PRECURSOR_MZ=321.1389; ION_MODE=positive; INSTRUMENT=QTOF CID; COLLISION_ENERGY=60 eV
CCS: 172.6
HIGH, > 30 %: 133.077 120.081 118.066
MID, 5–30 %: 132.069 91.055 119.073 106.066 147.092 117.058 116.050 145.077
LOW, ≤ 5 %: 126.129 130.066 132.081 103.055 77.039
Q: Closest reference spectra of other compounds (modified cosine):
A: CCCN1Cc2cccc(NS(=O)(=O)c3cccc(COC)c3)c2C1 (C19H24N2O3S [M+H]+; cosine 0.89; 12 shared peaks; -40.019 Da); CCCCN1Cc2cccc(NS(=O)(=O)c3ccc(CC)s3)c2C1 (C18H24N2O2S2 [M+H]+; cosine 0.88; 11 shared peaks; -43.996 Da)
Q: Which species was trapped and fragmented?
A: [M+H]+
Q: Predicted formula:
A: C15H20N4O2S
Q: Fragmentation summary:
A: 133.077 C8H9N2+, 120.081 C8H10N+, 118.066 C8H8N+
Q: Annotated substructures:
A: tertiary amine; aniline nitrogen; sulfonamide; benzene ring; imidazole
Q: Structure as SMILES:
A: CC(C)CN1Cc2cccc(NS(=O)(=O)c3c[nH]cn3)c2C1
